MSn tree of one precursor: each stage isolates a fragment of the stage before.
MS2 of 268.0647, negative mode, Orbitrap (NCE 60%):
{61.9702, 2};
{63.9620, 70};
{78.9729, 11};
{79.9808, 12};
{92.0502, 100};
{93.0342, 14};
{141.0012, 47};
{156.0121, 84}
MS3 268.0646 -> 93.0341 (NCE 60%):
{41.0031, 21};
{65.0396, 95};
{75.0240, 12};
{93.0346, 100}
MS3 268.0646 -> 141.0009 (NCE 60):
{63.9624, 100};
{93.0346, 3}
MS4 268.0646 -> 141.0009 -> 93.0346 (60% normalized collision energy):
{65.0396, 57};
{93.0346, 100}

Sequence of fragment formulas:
C12H14NO4S- -(C6H9NO3S)-> C6H5O-
C12H14NO4S- -(C6H9NO2)-> C6H5O2S- -(OS)-> C6H5O-
adduct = [M-H]-
formula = C12H15NO4S
smiles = O=C(O)C1(NS(=O)(=O)c2ccccc2)CCCC1
